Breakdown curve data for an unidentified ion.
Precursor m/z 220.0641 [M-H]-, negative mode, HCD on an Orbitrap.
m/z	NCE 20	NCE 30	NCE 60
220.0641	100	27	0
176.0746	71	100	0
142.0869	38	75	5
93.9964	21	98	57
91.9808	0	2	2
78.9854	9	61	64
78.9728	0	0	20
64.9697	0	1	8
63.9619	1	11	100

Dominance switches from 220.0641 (C8H14NO4S-) to 63.9619 (O2S-) across the collision energy range.
Peak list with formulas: 176.0746 C7H14NO2S-; 142.0869 C7H12NO2-; 93.9964 CH4NO2S-; 78.9854 CH3O2S-; 78.9728 HNO2S-; 63.9619 O2S-
From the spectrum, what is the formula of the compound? C8H15NO4S
Structure, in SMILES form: CS(=O)(=O)N1CCC(CC(=O)O)CC1
